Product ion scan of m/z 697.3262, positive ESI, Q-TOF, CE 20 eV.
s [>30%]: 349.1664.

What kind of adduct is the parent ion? [2M+H]+. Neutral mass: 348.1586. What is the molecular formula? C20H20N4O2. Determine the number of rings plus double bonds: 13.
